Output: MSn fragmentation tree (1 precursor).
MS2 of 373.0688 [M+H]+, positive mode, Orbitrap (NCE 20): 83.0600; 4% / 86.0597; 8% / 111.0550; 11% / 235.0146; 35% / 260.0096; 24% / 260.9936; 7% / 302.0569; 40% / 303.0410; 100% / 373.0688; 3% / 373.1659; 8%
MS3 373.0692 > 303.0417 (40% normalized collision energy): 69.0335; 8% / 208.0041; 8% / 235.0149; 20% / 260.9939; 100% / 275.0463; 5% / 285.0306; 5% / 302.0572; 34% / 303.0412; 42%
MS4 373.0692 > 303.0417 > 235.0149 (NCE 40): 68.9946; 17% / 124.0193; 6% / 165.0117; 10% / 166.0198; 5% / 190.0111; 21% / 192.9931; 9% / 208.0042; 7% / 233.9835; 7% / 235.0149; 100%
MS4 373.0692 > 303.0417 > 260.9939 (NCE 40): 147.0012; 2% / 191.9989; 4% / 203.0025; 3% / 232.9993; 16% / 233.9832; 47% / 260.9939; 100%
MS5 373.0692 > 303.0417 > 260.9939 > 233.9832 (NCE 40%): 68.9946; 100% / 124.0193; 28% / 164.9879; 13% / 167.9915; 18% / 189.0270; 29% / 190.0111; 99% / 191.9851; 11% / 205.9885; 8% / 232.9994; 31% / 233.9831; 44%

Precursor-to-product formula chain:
C13H12F3N6O2S+ -(CH2N4)-> C12H10F3N2O2S+ -(C4H4O)-> C8H6F3N2OS+
C13H12F3N6O2S+ -(CH2N4)-> C12H10F3N2O2S+ -(C3H6)-> C9H4F3N2O2S+ -(CHN)-> C8H3F3NO2S+
{"formula": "C13H11F3N6O2S", "smiles": "O=C(CCCn1cnnn1)Nc1nc2ccc(OC(F)(F)F)cc2s1"}
